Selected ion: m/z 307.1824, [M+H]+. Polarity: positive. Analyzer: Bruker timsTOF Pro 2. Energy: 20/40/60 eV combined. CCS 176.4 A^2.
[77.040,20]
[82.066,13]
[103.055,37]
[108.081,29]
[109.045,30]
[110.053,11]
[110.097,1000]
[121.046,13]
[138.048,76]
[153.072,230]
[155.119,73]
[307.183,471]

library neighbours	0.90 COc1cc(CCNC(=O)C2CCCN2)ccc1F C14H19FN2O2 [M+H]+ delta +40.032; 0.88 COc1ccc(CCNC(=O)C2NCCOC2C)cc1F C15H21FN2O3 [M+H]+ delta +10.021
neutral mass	306.1744
formula	C17H23FN2O2
diagnostic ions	109.045 = fluorobenzyl
smiles	COc1cc(C(C)NC(=O)C23CCCN2CCC3)ccc1F
name	N-[1-(4-fluoro-3-methoxyphenyl)ethyl]-hexahydro-1H-pyrrolizine-7a-carboxamide
